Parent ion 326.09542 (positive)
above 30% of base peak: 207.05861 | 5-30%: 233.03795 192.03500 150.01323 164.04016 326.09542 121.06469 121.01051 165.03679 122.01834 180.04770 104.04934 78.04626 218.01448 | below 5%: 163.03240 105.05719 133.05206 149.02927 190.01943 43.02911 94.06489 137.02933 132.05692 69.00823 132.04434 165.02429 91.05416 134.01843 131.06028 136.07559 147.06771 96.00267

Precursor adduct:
[M+H]+
Neutral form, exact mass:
325.0885
Elemental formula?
C17H15N3O2S
Deduced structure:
c1cc(-c2csc(NC(=O)Nc3ccccc3)n2)ccc1OC
Instrument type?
Orbitrap ID-X, MSn scans merged into one pseudo-MS2
Energy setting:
merged NCE 20/30/40/60
